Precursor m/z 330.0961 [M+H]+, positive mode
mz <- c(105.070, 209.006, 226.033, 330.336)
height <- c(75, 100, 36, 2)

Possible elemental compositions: C18H16FNO2S (+0.7 ppm), C11H16FN7S2 (-1.3 ppm), C10H20NO9P (+3.8 ppm); 33 CHNOPSFCl formulas within 5 ppm
Give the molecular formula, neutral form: C18H16FNO2S
Product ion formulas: 226.033 C10H9FNO2S+; 209.006 C10H6FO2S+; 105.070 C8H9+
Contained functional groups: amide, methoxy, benzene ring, thiophene, aryl fluoride
Which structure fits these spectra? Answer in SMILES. COc1c(C(=O)NC(C)c2ccccc2)sc2cccc(F)c12
Which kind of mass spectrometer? Orbitrap ID-X
CE: NCE 30%
